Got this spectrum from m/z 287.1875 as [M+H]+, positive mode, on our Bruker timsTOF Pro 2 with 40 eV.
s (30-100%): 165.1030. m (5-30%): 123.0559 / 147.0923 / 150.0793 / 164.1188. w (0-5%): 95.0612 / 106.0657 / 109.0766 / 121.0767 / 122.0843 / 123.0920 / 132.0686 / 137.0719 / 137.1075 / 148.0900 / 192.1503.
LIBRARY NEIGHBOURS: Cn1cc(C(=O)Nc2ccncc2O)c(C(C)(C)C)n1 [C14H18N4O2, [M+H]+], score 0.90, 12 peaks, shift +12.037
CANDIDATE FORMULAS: C8H24ClFN8 (+2.0 ppm), C14H27N2O2P (-2.8 ppm), C16H22N4O (+3.0 ppm), C13H26N4OS (-8.8 ppm); 11 CHNOPSFCl formulas within 10 ppm
FORMULA: C16H22N4O
PRECURSOR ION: C16H23N4O+
GROUPS: amide; pyridine; pyrazole
SMILES: CCN(C(=O)c1cn(C)nc1C(C)(C)C)c1ccncc1
